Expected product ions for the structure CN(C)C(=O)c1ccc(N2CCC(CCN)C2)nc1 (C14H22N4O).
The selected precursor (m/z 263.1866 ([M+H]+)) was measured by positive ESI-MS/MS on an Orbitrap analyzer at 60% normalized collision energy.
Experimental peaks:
41.039 53
44.050 67
56.050 102
69.070 169
70.065 73
72.045 222
98.097 999
121.040 195
135.055 112
149.071 56
173.071 108
178.098 81
